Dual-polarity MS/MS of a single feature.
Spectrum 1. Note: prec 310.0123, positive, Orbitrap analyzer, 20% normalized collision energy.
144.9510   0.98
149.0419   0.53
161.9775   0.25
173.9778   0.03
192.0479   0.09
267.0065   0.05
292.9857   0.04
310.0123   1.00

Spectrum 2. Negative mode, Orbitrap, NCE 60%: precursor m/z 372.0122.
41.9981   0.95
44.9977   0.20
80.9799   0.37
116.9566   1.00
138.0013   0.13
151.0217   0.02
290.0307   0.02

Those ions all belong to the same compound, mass 327.0156 from 310.0123 as [M+H-H2O]+; 327.0140 from 372.0122 as [M+HCOO]-.
1. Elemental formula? C14H14ClNO2S2
2. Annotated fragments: from the [M+H-H2O]+ precursor, 292.9857 C14H10ClOS2+; 192.0479 C10H10NOS+; 161.9775 C5H5ClNOS+; 149.0419 C9H9S+; 144.9510 C5H2ClOS+
3. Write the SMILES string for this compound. O=C(NCC1(O)CCCc2sccc21)c1ccc(Cl)s1
